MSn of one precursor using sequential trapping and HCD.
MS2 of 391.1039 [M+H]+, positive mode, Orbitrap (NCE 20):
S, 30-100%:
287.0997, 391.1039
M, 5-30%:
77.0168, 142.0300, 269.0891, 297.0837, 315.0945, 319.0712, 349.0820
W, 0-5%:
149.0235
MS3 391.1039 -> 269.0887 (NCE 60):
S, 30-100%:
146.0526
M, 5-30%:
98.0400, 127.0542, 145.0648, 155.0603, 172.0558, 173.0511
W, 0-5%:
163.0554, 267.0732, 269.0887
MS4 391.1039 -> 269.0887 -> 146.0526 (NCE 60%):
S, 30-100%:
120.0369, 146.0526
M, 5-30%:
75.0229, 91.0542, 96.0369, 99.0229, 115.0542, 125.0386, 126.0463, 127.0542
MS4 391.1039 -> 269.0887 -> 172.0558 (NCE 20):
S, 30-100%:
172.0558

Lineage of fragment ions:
C18H17F2N4O2S+ -(C2H6N2O2S)-> C16H11F2N2+ -(C6H4FN2)-> C10H7F+
C18H17F2N4O2S+ -(C2H6N2O2S)-> C16H11F2N2+ -(C5H4FN)-> C11H7FN+
1. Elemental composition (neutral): C18H16F2N4O2S
2. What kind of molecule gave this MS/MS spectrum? Anilides
3. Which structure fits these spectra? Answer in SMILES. NC1=NC2(c3cc(NC(=O)c4ccc(F)cn4)ccc3F)COCC2CS1
